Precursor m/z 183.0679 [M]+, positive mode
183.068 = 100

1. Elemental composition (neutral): C12H9NO
2. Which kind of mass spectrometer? Orbitrap ID-X
3. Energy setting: 20% (normalized)
